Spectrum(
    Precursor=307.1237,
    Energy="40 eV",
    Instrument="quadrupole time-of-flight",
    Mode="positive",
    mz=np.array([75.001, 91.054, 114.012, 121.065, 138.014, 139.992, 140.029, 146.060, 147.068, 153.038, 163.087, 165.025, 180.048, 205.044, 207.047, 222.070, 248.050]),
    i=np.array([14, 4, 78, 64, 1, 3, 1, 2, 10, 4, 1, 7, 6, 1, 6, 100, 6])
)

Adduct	[M+H]+
Formula	C14H18N4O2S
Smiles	COc1cccc(Cc2nnc(NC(=O)NC(C)C)s2)c1
